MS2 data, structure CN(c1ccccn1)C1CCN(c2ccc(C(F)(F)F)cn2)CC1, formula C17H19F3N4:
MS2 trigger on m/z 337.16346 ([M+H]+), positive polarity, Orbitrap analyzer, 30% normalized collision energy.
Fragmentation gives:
strong (>30%): 175.04768 229.09462
medium (5-30%): 121.07584
weak (<5%): 109.07587 337.16284
